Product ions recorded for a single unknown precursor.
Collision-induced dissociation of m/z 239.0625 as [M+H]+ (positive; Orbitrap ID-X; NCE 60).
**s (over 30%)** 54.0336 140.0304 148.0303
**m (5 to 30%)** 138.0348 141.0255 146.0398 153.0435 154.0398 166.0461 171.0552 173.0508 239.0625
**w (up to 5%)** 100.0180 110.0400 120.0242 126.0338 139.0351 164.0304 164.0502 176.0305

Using [M+H]+, the arithmetic 239.0625 - 1.0073 gives 238.0552 Da for M.
Searched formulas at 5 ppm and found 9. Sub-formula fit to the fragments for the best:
C11H8F2N2O2 -0.7 ppm, 83%
C6H14N4O2S2 -2.5 ppm, 78%
C14H7FN2O +4.1 ppm, 51%
m/z 173.0508 fits C10H6FN2+ from C11H8F2N2O2 but has no sub-formula in C6H14N4O2S2.
Note: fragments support C11H8F2N2O2 best. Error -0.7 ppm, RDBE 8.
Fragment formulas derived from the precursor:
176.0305 C10H4F2N+, loss of CH5NO2
173.0508 C10H6FN2+, loss of CH3FO2
171.0552 C10H7N2O+, loss of CH2F2O
164.0304 C9H4F2N+, loss of C2H5NO2
Spectrum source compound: Cc1cn(-c2c(F)cccc2F)nc1C(=O)O, C11H8F2N2O2.
